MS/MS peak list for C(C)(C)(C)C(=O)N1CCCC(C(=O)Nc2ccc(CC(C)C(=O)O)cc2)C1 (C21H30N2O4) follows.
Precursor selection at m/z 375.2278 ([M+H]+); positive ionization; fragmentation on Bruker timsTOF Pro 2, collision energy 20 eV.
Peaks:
m/z	Int.
168.1388	12
196.1336	100
199.1231	16
273.1599	23
291.1711	12
375.2284	58
